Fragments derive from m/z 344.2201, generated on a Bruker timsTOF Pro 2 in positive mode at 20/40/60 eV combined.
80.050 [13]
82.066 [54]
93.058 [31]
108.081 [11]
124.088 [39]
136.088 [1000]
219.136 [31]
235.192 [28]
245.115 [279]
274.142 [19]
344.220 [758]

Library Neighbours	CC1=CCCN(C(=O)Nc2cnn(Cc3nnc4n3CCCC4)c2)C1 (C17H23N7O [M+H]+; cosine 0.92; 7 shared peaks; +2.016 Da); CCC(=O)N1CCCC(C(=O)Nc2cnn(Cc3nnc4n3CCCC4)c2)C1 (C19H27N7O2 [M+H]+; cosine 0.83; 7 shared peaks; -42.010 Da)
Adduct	[M+H]+
Formula	C17H25N7O
Groups	urea, pyrazole
Smiles	CCCC1CC1NC(=O)Nc1cnn(Cc2nnc3n2CCCC3)c1
